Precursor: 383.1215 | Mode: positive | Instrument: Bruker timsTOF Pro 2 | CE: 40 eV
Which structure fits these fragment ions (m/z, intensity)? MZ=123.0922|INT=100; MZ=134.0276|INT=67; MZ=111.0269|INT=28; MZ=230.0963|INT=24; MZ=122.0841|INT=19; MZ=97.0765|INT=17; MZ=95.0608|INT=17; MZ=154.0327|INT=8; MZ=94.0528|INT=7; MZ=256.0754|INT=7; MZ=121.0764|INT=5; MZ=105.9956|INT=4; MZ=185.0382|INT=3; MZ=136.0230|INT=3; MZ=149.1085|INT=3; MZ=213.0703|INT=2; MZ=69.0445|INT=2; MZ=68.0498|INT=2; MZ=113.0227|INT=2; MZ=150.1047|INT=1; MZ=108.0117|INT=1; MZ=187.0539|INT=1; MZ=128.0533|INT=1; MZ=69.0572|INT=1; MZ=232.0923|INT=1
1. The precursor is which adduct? [M+H]+
2. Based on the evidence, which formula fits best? C16H22N4O3S2
3. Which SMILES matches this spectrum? CCn1cc(C2CS(=O)(=O)CCN2C(=O)NCCc2ccsc2)cn1
